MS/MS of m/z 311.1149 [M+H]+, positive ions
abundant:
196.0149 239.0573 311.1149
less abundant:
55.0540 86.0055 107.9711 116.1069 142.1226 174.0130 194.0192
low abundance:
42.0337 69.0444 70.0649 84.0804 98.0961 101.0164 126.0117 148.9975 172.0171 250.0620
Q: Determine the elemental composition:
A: C11H17F3N4OS
Q: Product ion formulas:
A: 239.0573 C7H10F3N4S+, 196.0149 C5H5F3N3S+, 142.1226 C8H16NO+, 116.1069 C6H14NO+, 55.0540 C4H7+
Q: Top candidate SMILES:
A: CC1(C)CN(CCNc2nc(C(F)(F)F)ns2)CCO1
Q: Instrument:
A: Orbitrap ID-X
Q: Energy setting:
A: merged NCE 20/30/60
